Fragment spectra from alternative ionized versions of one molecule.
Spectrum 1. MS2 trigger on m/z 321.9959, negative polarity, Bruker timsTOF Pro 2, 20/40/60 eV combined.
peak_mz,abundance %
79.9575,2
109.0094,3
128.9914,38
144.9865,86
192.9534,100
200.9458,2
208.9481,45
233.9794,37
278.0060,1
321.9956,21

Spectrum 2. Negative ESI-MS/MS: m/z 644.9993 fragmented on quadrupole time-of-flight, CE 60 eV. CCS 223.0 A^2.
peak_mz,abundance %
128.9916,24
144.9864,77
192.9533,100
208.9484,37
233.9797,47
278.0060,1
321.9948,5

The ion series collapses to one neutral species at 323.0032 from 321.9959 as [M-H]-, 323.0033 from 644.9993 as [2M-H]-.
FORMULA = C11H11ClFNO5S
FRAGMENTS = from the [M-H]- precursor, 233.9794 C8H6ClFNO2S-; 192.9534 C6H3ClFO2S-; 128.9914 C6H3ClF-
SMILES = O=C(O)C1COCCN1S(=O)(=O)c1ccc(F)c(Cl)c1
